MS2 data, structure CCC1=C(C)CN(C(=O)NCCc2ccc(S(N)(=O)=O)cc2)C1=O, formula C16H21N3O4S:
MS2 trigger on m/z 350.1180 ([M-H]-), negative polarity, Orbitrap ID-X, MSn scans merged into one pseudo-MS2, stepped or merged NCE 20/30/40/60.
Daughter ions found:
**large (>30%)** 225.0338 [C9H9N2O3S-]	41.9983 [CNO-]
**medium (5-30%)** 177.0356	169.0203 [C7H7NO2S-]	149.0407	79.9811 [H2NO2S-]	78.9733 [HNO2S-]	63.9624 [O2S-]	61.9705 [NOS-]
**small (<5%)** 350.1171 [C16H20N3O4S-]	282.1306	182.0280 [C8H8NO2S-]	124.0766 [C7H10NO-]	118.0662 [C8H8N-]	77.9655 [NO2S-]
